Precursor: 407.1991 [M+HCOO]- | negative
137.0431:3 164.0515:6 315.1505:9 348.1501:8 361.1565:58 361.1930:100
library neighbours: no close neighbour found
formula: C20H27FN2O3
fragments: 361.1930 C20H26FN2O3-
smiles: CCOC1CC(NC(=O)NC2CC(c3cccc(F)c3)C2)C12CCCO2
instrument: Bruker timsTOF Pro 2
collision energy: 20 eV
ccs: 219.0
